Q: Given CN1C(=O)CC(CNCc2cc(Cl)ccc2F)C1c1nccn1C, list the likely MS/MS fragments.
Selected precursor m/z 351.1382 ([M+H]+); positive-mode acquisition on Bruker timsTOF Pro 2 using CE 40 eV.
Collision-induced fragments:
strong (>30%): 83.061 [C4H7N2+] 121.077 143.006 [C7H5ClF+] 149.072 [C8H9N2O+] 172.033 [C8H8ClFN+]
medium (5-30%): 95.061 [C5H7N2+] 180.114 [C9H14N3O+]
weak (<5%): 98.061 [C5H8NO+] 106.053 110.061 [C6H8NO+] 135.092 [C8H11N2+] 162.104 192.114 [C10H14N3O+]
